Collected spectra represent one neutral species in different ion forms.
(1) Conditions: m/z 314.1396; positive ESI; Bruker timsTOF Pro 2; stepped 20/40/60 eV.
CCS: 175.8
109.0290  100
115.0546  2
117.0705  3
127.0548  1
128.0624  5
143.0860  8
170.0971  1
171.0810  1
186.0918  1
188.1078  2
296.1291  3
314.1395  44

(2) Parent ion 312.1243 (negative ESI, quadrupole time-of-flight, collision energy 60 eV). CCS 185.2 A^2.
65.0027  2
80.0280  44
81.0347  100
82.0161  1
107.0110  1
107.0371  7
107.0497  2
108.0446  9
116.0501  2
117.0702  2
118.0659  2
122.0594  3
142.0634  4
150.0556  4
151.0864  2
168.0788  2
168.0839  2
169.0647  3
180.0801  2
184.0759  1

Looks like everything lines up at 313.1323 from 314.1396 as [M+H]+, 313.1316 from 312.1243 as [M-H]- neutral.
Predicted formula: C18H19NO4
Exercise: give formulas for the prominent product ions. from the [M+H]+ precursor, 143.0860 C11H11+, 128.0624 C10H8+, 117.0705 C9H9+, 109.0290 C6H5O2+
Output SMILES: Cc1ccc(C(=O)N2CCC(c3ccccc3C(=O)O)CC2)o1
Which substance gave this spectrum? 2-[1-(5-methylfuran-2-carbonyl)piperidin-4-yl]benzoic acid
